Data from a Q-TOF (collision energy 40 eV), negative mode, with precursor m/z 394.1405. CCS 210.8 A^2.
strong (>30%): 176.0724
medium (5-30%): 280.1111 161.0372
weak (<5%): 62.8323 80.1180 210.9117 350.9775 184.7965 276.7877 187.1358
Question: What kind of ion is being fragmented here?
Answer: [M-H]-
Question: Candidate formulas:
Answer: C21H21N3O5 (-0.9 ppm), C12H23FN7O5P (-1.2 ppm), C13H29Cl2F2N5S (-2.8 ppm), C22H25N3S2 (-3.1 ppm), C20H26ClNO5 (-5.5 ppm); 125 CHNOPSFCl formulas within 10 ppm
Question: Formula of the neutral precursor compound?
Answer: C21H21N3O5
Question: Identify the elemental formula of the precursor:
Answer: C21H20N3O5-
Question: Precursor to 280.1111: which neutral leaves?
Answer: C5H6O3
Question: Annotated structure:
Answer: CC1Oc2ccc(NC(=O)COc3ccc(N4CCCC4=O)cc3)cc2NC1=O
